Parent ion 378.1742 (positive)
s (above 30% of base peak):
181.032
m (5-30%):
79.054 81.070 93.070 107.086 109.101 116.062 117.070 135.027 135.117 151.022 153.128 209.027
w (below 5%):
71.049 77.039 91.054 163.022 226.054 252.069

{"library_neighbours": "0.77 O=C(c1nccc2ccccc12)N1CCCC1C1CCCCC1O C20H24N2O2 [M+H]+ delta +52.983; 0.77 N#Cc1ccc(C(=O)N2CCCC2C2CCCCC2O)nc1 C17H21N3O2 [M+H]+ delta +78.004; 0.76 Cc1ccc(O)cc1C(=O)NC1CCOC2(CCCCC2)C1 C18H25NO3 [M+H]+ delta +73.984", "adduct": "[M+H]+", "formula": "C20H27NO4S", "fragments": "209.027 C10H9O3S+; 181.032 C9H9O2S+; 135.117 C10H15+; 107.086 C8H11+; 93.070 C7H9+", "groups": "amide; sulfone; benzene ring", "smiles": "O=C(NC1CCOC2(CCCCC2)C1)C1CCS(=O)(=O)c2ccccc21", "instrument": "Bruker timsTOF Pro 2", "collision_energy": "40 eV", "ccs": "187.8"}
